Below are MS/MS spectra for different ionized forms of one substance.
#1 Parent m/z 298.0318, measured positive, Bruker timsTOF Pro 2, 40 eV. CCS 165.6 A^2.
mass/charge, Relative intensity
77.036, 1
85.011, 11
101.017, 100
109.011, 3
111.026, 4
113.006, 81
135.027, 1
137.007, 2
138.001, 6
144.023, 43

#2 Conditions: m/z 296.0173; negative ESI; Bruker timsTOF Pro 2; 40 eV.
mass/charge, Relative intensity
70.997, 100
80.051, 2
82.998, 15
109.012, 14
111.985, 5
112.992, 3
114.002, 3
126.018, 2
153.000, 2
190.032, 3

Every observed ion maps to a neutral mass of 297.0245 from 298.0318 as [M+H]+; 297.0246 from 296.0173 as [M-H]-.
{"formula": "C11H11N3O3S2", "fragments": "from the [M-H]- precursor, 111.985 C4H2NOS-; 109.012 C6H5S-; 82.998 C4H3S-", "smiles": "Cc1nnsc1C(=O)NC(CC(=O)O)c1cccs1"}
